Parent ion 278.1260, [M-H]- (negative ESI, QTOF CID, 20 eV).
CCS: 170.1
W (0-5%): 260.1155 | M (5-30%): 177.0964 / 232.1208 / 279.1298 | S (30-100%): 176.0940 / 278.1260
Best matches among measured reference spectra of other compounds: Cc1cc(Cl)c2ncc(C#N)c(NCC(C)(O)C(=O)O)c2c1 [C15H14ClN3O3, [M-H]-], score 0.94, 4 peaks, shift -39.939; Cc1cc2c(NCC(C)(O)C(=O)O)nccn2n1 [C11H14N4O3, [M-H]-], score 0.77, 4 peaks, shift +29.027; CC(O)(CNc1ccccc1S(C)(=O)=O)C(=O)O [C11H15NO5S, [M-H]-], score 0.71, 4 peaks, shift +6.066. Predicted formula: C12H17N5O3. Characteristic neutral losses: CH2O2 (formic acid (or H2O + CO)) to 232.1208. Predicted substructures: carboxylic acid; alcohol; pyrimidine. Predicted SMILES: CCCc1cc(NCC(C)(O)C(=O)O)n2ncnc2n1.
